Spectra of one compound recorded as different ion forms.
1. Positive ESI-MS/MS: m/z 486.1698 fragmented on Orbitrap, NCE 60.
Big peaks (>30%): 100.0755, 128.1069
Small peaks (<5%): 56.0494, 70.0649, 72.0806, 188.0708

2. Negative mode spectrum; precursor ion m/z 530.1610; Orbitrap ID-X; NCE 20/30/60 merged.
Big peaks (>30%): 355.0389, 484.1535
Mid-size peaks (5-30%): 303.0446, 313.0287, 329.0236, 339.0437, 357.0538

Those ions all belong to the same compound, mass 485.1625 from 486.1698 as [M+H]+, 485.1628 from 530.1610 as [M+HCOO]-.
- Candidate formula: C24H25ClFN5O3
- Annotate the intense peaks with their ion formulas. from the [M+HCOO]- precursor, 484.1535 C24H24ClFN5O3-, 303.0446 C17H8ClN4-
- Top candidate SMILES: C=CC(=O)Nc1cc2c(Nc3ccc(F)c(Cl)c3)ncnc2cc1OCCCN1CCOCC1
- Annotated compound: Canertinib
